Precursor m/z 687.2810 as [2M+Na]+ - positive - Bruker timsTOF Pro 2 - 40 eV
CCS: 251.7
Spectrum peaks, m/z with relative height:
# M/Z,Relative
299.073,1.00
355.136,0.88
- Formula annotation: C14H19F3N4O2
- Hydrogen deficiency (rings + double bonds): 6
